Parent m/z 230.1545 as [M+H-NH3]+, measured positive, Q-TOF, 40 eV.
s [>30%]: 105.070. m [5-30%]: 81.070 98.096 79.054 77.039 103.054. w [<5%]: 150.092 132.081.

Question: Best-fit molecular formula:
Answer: C15H22N2O
Question: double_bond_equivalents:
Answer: 6
Question: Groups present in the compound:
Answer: amide; primary amine; benzene ring
Question: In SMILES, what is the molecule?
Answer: CC(C(=O)NC1CCCCC1N)c1ccccc1
